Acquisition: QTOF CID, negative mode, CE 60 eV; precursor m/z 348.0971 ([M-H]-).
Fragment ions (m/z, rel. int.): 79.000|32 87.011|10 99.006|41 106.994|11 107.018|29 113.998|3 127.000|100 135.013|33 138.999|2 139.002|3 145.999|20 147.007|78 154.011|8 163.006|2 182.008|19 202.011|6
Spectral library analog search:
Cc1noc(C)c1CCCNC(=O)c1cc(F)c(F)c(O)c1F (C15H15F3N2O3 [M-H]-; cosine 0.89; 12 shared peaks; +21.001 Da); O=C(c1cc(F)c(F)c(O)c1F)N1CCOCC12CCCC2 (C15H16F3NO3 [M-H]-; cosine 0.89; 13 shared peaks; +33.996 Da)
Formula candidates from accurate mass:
C17H14F3N3O2 (+1.6 ppm), C10H17FN7O4P (-5.7 ppm), C13H10F3N9 (+9.3 ppm); 89 CHNOPSFCl formulas within 10 ppm
Formula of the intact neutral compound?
C17H14F3N3O2
Major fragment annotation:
154.011 C7H2F2NO-, 147.007 C6H2F3O-, 145.999 C6HF3O-, 127.000 C6HF2O-
Identify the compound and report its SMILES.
Cc1cccn2cc(CCNC(=O)c3cc(F)c(F)c(O)c3F)nc12
